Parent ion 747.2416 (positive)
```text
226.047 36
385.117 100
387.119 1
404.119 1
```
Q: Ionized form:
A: [2M+Na]+
Q: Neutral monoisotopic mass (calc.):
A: 362.1267
Q: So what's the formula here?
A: C21H18N2O4
Q: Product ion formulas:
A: 226.047 C11H9NNaO3+
Q: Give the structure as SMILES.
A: n1c(CC(=O)N2Cc3ccccc3CC2C(=O)O)coc1-c1ccccc1
Q: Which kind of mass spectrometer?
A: Bruker timsTOF Pro 2
Q: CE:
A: 40 eV
Q: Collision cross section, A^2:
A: 259.3
